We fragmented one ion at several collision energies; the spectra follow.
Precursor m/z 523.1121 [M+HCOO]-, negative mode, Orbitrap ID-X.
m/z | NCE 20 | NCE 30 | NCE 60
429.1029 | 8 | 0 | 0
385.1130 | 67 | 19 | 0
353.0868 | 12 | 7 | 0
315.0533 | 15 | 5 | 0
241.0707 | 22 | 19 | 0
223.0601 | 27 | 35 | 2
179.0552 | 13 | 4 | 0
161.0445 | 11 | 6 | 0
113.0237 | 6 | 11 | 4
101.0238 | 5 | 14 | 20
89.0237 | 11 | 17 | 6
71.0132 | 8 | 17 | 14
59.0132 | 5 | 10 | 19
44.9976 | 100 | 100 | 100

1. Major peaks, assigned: 385.1130 C17H21O10-; 353.0868 C16H17O9-; 315.0533 C13H15O7S-; 241.0707 C11H13O6-; 223.0601 C11H11O5-; 179.0552 C6H11O6-; 161.0445 C6H9O5-; 113.0237 C5H5O3-
2. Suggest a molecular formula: C19H26O12S
3. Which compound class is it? Prenol lipids
4. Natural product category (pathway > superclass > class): Terpenoids; Monoterpenoids
5. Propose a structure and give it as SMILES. COC(=O)C1=COC(OC2OC(CO)C(O)C(O)C2O)C2C(COC(=O)SC)=CC(O)C12
6. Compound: Paederosidic acid methyl ester
